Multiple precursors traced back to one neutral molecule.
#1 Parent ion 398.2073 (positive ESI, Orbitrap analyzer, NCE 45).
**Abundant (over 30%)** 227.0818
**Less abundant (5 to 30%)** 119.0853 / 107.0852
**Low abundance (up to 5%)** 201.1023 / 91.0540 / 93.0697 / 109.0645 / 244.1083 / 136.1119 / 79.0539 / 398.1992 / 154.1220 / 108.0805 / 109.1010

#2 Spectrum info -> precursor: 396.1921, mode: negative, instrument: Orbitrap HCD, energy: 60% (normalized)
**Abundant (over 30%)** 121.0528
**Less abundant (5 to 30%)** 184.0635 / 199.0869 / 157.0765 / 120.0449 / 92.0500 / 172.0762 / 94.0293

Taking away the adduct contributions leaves 397.2000 from 398.2073 as [M+H]+, 397.1994 from 396.1921 as [M-H]-.
1. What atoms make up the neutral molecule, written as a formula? C22H27N3O4
2. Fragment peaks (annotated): from the [M-H]- precursor, 199.0869 C12H11N2O-; 184.0635 C11H8N2O-; 157.0765 C10H9N2-; 121.0528 C7H7NO-; 120.0449 C7H6NO-
3. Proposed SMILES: Cc1cc(Oc2ccncc2)ccc1NC(=O)NCC12CCC(CO)(CC1)OC2
